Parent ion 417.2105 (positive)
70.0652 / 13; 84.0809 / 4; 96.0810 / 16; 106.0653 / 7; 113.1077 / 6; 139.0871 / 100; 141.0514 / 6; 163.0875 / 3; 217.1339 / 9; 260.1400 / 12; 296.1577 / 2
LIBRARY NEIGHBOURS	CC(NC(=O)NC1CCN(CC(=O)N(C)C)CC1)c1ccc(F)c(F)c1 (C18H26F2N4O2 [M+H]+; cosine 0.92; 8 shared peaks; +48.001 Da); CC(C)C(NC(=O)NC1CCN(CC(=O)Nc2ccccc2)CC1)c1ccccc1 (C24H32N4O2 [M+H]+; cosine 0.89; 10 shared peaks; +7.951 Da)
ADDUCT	[M+H]+
CANDIDATE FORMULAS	C22H26F2N4O2 (+2.0 ppm), C18H34F2O6S (-2.9 ppm), C16H28F4N4O4 (-3.5 ppm); 109 CHNOPSFCl formulas within 10 ppm
FORMULA	C22H26F2N4O2
FRAGMENTS	260.1400 C14H18N3O2+; 217.1339 C13H17N2O+; 139.0871 C7H11N2O+; 96.0810 C6H10N+; 70.0652 C4H8N+
DIAGNOSTIC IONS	84.0809 = tetrahydropyridinium (piperidine type)
GROUPS	amide, tertiary amine, urea, benzene ring, piperidine, aryl fluoride
SMILES	CC(NC(=O)NC1CCN(CC(=O)Nc2ccccc2)CC1)c1ccc(F)c(F)c1
INSTRUMENT	Bruker timsTOF Pro 2
COLLISION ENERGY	40 eV
CCS	204.1
